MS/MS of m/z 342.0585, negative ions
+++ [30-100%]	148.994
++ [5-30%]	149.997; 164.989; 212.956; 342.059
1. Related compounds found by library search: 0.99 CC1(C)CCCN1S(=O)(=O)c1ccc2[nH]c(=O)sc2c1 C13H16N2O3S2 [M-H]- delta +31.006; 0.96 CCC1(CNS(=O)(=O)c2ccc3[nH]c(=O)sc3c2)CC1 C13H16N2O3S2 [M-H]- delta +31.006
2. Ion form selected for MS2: [M-H]-
3. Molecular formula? C13H17N3O4S2
4. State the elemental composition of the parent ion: C13H16N3O4S2-
5. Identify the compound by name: 6-{[4-(2-hydroxyethyl)piperazin-1-yl]sulfonyl}-2,3-dihydro-1,3-benzothiazol-2-one
6. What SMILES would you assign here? O=c1[nH]c2ccc(S(=O)(=O)N3CCN(CCO)CC3)cc2s1
7. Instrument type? Bruker timsTOF Pro 2
8. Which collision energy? 40 eV
9. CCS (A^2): 189.1
